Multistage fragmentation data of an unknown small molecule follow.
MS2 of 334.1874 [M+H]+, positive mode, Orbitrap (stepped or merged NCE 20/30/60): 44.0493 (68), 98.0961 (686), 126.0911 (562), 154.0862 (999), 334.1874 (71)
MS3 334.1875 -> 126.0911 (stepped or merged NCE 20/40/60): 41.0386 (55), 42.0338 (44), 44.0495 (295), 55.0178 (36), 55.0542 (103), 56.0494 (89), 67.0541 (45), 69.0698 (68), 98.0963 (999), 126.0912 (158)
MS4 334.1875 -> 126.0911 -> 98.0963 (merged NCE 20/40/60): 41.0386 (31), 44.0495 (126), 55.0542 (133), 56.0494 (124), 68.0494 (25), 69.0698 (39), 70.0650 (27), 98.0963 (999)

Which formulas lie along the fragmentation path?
C16H24N5O3+ -(C9H12N4O2)-> C7H12NO+ -(CO)-> C6H12N+
FORMULA	C16H23N5O3
SMILES	C1C(NC(=O)CN2CCCCCC2=O)CCN1c1ncc[nH]c1=O
